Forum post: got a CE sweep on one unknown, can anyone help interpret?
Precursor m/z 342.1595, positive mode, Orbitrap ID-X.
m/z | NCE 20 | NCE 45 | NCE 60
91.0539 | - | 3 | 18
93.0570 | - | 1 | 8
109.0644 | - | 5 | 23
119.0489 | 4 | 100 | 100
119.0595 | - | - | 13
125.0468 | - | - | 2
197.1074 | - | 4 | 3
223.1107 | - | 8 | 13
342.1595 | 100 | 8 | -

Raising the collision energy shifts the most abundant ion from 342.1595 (C22H20N3O+) to 119.0489 (C8H7O+).
ADDUCT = [M+H]+
FORMULA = C22H19N3O
SMILES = Cc1cccc(C(=O)Nc2c(-c3ccccc3)nc3cc(C)ccn23)c1
NAME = 3-methyl-N-{7-methyl-2-phenylimidazo[1,2-a]pyridin-3-yl}benzamide
